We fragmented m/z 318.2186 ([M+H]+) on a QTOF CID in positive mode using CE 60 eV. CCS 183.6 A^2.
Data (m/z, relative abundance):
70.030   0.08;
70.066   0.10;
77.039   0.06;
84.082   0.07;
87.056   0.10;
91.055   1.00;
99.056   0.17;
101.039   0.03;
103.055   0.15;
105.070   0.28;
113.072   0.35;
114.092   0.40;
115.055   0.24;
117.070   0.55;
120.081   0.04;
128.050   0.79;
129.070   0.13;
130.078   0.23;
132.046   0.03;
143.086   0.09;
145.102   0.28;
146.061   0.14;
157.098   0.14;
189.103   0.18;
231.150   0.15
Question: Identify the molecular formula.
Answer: C18H27N3O2
Question: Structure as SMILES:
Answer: CC1CC(c2ccccc2)CN1C(=O)NCCN1CCOCC1
